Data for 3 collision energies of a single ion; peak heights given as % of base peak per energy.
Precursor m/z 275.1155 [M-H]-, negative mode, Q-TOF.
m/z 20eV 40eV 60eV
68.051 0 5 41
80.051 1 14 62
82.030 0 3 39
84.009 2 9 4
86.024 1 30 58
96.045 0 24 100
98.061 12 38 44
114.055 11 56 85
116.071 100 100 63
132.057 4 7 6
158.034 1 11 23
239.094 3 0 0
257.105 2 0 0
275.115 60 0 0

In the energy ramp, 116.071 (C5H10NO2-) starts as the base peak and 96.045 (C5H6NO-) ends as it.
Q: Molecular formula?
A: C13H16N4O3
Q: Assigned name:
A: 4-hydroxy-2-(hydroxymethyl)-N-{pyrazolo[1,5-a]pyridin-3-yl}pyrrolidine-1-carboxamide
Q: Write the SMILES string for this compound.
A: O=C(Nc1cnn2ccccc12)N1CC(O)CC1CO
